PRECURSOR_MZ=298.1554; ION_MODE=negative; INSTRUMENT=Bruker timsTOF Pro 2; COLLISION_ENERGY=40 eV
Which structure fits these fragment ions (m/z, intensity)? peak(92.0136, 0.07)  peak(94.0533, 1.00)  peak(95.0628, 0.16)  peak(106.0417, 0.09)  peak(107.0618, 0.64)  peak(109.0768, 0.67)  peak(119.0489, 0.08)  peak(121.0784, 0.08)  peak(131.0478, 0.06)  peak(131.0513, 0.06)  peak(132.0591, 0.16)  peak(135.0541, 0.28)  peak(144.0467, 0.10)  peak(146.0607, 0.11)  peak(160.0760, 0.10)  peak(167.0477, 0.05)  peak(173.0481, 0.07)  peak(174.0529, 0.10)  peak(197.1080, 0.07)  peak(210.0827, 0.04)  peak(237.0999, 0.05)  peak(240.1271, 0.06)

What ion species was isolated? [M-H]-
So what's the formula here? C17H21N3O2
Identify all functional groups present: amide, methoxy, benzene ring, pyrazole
Proposed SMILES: N(C(=O)Cc1c(C)n[nH]c1C)C1CC1c1cccc(OC)c1
Proper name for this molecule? rac-2-(3,5-dimethyl-1H-pyrazol-4-yl)-N-[(1R,2S)-2-(3-methoxyphenyl)cyclopropyl]acetamide
